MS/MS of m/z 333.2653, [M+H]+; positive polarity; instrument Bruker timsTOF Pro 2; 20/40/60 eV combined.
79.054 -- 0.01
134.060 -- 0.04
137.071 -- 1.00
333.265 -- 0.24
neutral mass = 332.2576
formula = C19H32N4O
precursor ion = C19H33N4O+
fragments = 137.071 C7H9N2O+; 134.060 C8H8NO+
smiles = Cc1nn(C)c(C)c1C(=O)N1CCC(CN2CCCCCC2)CC1
name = 1-{[1-(1,3,5-trimethyl-1H-pyrazole-4-carbonyl)piperidin-4-yl]methyl}azepane
